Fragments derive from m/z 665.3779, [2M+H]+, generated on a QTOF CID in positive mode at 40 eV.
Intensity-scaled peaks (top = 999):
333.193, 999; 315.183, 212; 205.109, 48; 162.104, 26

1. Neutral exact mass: 332.1848
2. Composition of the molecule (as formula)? C17H24N4O3
3. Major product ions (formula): 333.193 C17H25N4O3+; 315.183 C17H23N4O2+; 205.109 C10H13N4O+
4. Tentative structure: CCc1oc(C(=O)NCC2CC(c3nncn3C)CC2O)cc1C
